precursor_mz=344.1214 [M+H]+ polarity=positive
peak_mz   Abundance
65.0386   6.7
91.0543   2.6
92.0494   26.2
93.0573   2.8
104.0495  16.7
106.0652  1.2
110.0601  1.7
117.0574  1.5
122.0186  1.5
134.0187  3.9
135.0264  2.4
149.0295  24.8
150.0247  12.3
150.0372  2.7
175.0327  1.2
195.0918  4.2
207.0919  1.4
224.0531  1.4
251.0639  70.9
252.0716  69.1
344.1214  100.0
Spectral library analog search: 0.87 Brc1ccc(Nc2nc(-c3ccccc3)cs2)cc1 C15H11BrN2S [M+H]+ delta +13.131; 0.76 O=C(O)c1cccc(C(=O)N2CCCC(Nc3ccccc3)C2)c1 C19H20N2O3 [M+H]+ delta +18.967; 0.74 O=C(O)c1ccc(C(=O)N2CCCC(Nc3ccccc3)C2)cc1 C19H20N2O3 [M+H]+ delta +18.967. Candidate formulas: C21H17N3S (-0.6 ppm), C11H22ClN3O7 (-1.5 ppm), C10H17ClF3N7O (+1.8 ppm), C12H23ClFN3O3S (+2.5 ppm); 39 CHNOPSFCl formulas within 5 ppm. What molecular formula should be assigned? C21H17N3S. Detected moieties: benzene ring; pyridine; thiazole. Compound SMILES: c1ccc(N=c2scc(-c3ccccc3)n2Cc2cccnc2)cc1. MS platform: Orbitrap ID-X. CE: stepped or merged NCE 20/45/60.
